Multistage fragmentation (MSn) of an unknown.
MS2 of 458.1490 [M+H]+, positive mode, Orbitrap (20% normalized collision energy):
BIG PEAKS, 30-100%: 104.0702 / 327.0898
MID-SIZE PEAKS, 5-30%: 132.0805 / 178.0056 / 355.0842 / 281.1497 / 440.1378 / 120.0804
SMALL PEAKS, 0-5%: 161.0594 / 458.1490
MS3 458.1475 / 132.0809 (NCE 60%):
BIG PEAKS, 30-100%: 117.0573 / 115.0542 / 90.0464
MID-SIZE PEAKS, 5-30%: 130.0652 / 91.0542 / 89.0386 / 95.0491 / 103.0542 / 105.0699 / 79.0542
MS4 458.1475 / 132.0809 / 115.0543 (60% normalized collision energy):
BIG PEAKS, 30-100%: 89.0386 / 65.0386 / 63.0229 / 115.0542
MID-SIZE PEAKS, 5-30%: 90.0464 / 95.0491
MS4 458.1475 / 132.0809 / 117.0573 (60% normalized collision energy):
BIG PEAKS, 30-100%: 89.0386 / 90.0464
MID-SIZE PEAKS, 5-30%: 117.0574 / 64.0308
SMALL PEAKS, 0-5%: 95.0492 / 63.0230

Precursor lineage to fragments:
C23H25ClN3O5+, minus C14H15ClN2O5 gives C9H10N+, minus H3N gives C9H7+
C23H25ClN3O5+, minus C14H15ClN2O5 gives C9H10N+, minus CH3 gives C8H7N+
1. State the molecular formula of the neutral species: C23H24ClN3O5
2. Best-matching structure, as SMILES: O=C(NC(Cc1ccccc1)C(O)C(=O)N1CC(O)C(O)C1)c1cc2cc(Cl)ccc2[nH]1
3. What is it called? Ingliforib
